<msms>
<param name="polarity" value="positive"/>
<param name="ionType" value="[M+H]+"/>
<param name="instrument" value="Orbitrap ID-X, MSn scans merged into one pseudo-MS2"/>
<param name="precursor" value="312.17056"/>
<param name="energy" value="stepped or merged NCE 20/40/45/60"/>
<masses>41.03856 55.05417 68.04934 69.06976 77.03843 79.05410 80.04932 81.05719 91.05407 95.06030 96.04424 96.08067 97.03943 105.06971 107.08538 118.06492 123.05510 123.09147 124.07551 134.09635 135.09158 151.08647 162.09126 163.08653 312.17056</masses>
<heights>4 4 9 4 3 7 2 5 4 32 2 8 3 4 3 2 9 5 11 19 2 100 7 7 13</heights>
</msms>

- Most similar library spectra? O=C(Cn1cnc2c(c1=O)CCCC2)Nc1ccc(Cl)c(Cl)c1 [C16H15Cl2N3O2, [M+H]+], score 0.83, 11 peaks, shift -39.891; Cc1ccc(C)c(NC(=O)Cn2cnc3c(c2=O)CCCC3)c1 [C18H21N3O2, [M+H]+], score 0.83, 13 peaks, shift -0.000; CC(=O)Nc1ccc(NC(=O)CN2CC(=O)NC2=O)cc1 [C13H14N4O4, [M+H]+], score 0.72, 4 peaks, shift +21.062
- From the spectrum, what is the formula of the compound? C18H21N3O2
- Calculated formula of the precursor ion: C18H22N3O2+
- Anything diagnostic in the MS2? 77.03843 = phenyl
- Degrees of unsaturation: 10
- Does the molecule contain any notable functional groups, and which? amide; benzene ring; pyrimidine
- What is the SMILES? Cc1cccc(NC(=O)Cn2cnc3c(c2=O)CCCC3)c1C
